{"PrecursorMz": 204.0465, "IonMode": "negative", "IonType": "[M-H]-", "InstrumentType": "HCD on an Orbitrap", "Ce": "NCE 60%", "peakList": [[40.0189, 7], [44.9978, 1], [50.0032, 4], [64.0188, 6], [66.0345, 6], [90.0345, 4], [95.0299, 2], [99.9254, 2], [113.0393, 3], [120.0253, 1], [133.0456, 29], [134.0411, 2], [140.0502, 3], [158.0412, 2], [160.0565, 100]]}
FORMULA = C11H8FNO2
PRECURSOR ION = C11H7FNO2-
FRAGMENTS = 160.0565 C10H7FN-; 140.0502 C10H6N-; 66.0345 C4H4N-; 64.0188 C4H2N-
SMILES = O=C(O)c1c[nH]cc1-c1ccc(F)cc1
